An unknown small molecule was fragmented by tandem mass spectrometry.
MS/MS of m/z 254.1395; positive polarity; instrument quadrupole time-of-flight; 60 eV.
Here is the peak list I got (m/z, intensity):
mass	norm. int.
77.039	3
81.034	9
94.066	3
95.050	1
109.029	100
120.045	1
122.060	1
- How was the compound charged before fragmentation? [M+H]+
- Best-fit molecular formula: C13H19NO4
- Which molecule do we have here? (2S,4S)-4-methoxy-2-(methoxymethyl)-1-(3-methylfuran-2-carbonyl)pyrrolidine
- Structure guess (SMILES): COC1CC(COC)N(C(=O)c2occc2C)C1
